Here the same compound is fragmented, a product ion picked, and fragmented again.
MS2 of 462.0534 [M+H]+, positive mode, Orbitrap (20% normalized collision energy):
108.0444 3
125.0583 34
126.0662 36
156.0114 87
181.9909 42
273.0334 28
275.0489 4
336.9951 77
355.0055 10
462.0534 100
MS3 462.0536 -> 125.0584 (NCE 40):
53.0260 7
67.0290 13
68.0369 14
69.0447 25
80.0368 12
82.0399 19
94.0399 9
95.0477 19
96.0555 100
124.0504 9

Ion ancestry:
C18H16N5O6S2+ -(C13H9N2O5S2)-> C5H7N3O+
formula: C18H15N5O6S2
smiles: COc1nccnc1NS(=O)(=O)c1ccc(NC(=O)C=Cc2ccc([N+](=O)[O-])s2)cc1
name: Necrosulfonamide
